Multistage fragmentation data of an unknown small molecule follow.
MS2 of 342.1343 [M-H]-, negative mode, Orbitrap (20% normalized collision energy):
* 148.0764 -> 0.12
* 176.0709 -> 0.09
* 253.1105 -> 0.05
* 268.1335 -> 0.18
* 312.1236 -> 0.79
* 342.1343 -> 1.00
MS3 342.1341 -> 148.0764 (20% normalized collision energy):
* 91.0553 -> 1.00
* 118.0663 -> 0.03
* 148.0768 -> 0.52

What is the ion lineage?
C19H20NO5- -(C10H10O4)-> C9H10NO-
Question: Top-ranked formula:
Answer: C19H21NO5
Question: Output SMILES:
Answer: COc1ccc(C(CO)N(C)C(=O)c2cc(C(=O)O)ccc2C)cc1
